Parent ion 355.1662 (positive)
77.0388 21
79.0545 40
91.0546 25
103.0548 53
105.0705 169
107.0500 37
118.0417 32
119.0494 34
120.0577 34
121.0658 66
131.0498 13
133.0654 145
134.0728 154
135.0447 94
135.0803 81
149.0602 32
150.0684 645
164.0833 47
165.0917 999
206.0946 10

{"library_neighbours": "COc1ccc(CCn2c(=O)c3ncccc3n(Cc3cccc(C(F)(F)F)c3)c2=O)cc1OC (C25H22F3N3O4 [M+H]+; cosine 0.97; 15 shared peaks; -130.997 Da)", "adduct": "[M+H]+", "formula": "C20H22N2O4", "fragments": "165.0917 C10H13O2+; 150.0684 C9H10O2+; 105.0705 C8H9+", "rdbe": "11", "smiles": "c1ccc(OCC(=O)N(C)CCc2ccc(OC)c(OC)c2)cc1C#N", "name": "2-(3-cyanophenoxy)-N-[2-(3,4-dimethoxyphenyl)ethyl]-N-methylacetamide", "instrument": "Bruker timsTOF Pro 2", "collision_energy": "40 eV", "ccs": "179.3"}
